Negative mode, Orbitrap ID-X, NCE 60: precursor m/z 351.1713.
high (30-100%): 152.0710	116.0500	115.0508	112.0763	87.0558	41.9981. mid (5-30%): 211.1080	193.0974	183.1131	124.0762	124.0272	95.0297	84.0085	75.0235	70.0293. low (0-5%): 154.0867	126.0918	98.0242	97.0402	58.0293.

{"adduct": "[M-H]-", "neutral_mass": "352.1798", "formula": "C18H25FN2O4", "groups": "amide; alcohol; benzene ring; aryl fluoride", "smiles": "CC(O)C(NC(=O)C1CCCC1)C(=O)NCC(O)c1ccccc1F"}
